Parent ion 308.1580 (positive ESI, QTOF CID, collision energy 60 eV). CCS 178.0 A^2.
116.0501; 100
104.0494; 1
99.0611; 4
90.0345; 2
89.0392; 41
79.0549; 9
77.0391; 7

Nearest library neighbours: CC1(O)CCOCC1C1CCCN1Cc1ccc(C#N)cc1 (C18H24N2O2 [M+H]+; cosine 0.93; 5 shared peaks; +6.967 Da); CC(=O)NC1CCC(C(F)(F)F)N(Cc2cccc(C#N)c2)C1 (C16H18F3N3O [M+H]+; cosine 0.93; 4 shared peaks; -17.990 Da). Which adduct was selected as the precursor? [M+H]+. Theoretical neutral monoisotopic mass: 307.1496. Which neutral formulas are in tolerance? C8H21ClF3N7 (+2.7 ppm), C16H19F2N3O (+3.6 ppm), C19H18FN3 (+7.3 ppm), C15H27ClFNS (-9.6 ppm); 22 CHNOPSFCl formulas within 10 ppm. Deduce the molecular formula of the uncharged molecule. C16H19F2N3O. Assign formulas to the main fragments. 116.0501 C5H7FNO+; 99.0611 C6H8F+; 77.0391 C6H5+. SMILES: CN(Cc1ccc(C#N)cc1)C(=O)NC1CCC(F)(F)CC1. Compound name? 3-[(4-cyanophenyl)methyl]-1-(4,4-difluorocyclohexyl)-3-methylurea.
